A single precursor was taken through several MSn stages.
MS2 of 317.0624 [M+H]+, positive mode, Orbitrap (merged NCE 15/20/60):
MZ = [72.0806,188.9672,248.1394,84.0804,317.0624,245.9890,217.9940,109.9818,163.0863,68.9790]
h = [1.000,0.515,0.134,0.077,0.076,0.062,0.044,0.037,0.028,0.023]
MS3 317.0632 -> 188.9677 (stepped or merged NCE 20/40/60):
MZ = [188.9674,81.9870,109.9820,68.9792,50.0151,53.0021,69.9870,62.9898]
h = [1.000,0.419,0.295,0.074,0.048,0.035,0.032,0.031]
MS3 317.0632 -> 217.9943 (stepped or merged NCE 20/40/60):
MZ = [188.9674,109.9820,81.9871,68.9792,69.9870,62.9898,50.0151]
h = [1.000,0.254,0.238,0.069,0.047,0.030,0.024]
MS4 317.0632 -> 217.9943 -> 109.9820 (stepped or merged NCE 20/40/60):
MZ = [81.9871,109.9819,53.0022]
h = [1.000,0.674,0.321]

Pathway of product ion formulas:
C12H17N2O4S2+ -(C6H12N2O)-> C6H5O3S2+
C12H17N2O4S2+ -(C5H9NO)-> C7H8NO3S2+ -(C2H6NO2S)-> C5H2OS+
{"formula": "C12H16N2O4S2", "smiles": "C(=O)(NCC(=O)N1CCCC1)c1csc(S(C)(=O)=O)c1"}
